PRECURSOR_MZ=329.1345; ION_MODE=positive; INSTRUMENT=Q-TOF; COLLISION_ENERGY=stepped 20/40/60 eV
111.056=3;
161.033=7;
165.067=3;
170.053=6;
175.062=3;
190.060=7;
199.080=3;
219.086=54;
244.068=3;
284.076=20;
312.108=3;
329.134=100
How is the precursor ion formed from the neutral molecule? [M+H]+
Neutral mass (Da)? 328.1259
Assigned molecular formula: C13H15F3N6O
Which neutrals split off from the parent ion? H3N (ammonia) to 312.108; C2H7N (dimethylamine or ethylamine) to 284.076
Structure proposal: Cc1cc(=O)[nH]c(CNc2nc(N(C)C)cc(C(F)(F)F)n2)n1
